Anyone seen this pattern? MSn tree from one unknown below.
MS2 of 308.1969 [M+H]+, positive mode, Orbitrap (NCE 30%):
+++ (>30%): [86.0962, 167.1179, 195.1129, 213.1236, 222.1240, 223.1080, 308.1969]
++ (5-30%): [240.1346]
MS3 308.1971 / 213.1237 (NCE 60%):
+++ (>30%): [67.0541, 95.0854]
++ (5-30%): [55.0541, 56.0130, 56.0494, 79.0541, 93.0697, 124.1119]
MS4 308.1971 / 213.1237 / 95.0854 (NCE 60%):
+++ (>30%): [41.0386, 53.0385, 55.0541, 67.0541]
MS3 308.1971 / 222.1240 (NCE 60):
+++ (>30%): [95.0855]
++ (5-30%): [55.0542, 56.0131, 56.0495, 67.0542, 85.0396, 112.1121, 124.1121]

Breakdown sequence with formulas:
C16H26N3O3+, minus C5H10O gives C11H16N3O2+
formula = C16H25N3O3
smiles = C1(C)CCCCC12NC(=O)N(CC(=O)NC1CCCC1)C2=O
